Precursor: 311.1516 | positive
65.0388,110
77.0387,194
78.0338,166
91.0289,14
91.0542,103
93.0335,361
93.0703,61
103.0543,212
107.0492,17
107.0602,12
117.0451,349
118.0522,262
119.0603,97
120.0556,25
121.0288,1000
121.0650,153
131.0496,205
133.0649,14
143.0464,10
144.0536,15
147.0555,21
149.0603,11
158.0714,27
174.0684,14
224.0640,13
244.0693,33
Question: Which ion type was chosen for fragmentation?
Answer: [M+H]+
Question: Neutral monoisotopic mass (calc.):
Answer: 310.1430
Question: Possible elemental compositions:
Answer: C14H19FN4O3 (+0.7 ppm), C8H20FN8O2P (+4.0 ppm), C17H18N4O2 (+4.3 ppm), C12H19ClN8 (+7.1 ppm); 31 CHNOPSFCl formulas within 10 ppm
Question: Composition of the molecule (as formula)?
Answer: C17H18N4O2
Question: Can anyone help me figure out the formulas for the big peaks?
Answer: 121.0288 C7H5O2+; 117.0451 C7H5N2+; 93.0335 C6H5O+
Question: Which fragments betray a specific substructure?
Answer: 77.0387 = phenyl
Question: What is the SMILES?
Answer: CCOc1ccccc1C(=O)N(C)Cc1nnc2ccccn12
Question: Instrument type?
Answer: Bruker timsTOF Pro 2
Question: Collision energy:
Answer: 60 eV
Question: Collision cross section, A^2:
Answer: 171.2
